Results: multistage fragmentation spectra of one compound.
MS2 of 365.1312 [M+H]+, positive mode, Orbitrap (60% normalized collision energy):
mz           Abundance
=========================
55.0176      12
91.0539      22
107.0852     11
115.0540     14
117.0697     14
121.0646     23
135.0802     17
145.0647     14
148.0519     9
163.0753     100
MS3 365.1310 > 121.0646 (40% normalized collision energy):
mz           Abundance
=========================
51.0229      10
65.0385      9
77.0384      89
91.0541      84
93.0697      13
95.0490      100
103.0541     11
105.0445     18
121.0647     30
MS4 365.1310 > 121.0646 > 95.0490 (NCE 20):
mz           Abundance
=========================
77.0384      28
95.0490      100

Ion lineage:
C18H19F2N2O4+ -(C10H10F2N2O3)-> C8H9O+ -(C2H2)-> C6H7O+
Chemical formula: C18H18F2N2O4. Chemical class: Benzenoids > Benzene and substituted derivatives > Phenylacetamides. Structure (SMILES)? CCc1c(C(=O)NNC(=O)C(O)c2cc(F)cc(F)c2)ccc(O)c1C.
